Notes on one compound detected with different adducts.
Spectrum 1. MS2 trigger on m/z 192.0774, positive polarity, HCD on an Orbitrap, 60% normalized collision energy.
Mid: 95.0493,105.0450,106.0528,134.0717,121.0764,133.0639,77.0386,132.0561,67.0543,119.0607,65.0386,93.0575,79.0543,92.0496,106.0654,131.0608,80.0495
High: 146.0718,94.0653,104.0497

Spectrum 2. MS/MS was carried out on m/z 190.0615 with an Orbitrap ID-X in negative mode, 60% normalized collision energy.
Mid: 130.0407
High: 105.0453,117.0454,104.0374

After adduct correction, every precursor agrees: 191.0701 from 192.0774 as [M+H]+; 191.0688 from 190.0615 as [M-H]-.
Question: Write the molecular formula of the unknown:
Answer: C9H9N3O2
Question: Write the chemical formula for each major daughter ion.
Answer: from the [M+H]+ precursor, 146.0718 C8H8N3+, 134.0717 C7H8N3+, 132.0561 C7H6N3+, 131.0608 C8H7N2+
Question: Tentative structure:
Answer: c1c(C)cnc2nn(CC(=O)O)cc12
